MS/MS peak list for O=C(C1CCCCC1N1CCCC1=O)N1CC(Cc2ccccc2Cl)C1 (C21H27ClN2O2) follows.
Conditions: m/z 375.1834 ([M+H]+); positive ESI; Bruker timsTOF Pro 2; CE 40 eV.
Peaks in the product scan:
79.055(3) "C6H7+",81.071(15) "C6H9+",86.061(11) "C4H8NO+",
109.066(100) "C7H9O+",194.119(52) "C11H16NO2+"
CCS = 187.2
